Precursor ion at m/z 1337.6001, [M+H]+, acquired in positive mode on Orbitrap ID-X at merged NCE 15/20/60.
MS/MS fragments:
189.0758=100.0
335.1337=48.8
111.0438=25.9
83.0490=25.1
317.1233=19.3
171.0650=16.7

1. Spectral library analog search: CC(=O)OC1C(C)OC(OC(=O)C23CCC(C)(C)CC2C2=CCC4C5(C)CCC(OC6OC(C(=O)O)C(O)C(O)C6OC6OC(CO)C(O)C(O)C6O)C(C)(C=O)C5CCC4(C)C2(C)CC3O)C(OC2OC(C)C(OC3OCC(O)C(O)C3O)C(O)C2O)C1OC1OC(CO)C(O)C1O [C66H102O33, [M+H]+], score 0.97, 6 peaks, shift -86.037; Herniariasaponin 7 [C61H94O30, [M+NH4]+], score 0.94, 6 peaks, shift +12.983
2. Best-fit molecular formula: C62H96O31
3. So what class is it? Lipids and lipid-like molecules > Prenol lipids > Terpene glycosides
4. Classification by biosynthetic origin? Terpenoids; Triterpenoids
5. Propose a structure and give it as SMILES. CC(=O)OC1C(C)OC(OC(=O)C23CCC(C)(C)CC2C2=CCC4C5(C)CC(O)C(OC6OC(C(=O)O)C(O)C(O)C6O)C(C)(C(=O)O)C5CCC4(C)C2(C)CC3)C(OC2OC(C)C(O)C(OC3OC(CO)C(O)C(O)C3O)C2O)C1OC1OC(CO)C(O)C(O)C1O
6. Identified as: Herniariasaponin 3
7. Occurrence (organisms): Herniaria glabra
